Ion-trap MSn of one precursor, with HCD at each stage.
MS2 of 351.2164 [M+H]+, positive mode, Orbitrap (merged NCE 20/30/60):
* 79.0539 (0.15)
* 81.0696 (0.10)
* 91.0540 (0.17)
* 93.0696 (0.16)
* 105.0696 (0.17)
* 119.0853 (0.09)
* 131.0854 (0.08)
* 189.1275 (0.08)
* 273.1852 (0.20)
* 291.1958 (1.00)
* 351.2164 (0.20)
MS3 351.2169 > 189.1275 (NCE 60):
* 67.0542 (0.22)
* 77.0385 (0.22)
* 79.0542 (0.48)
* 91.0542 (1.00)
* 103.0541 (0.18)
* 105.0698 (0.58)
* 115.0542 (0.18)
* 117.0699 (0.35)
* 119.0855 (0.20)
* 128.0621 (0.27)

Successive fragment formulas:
C20H31O5+ -(C7H14O4)-> C13H17O+
What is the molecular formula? C20H30O5. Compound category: Fatty acids and conjugates. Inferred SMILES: CC(=O)OC(CCCCC1=C(CC=CCC)C(=O)CC1)CCC(=O)O.
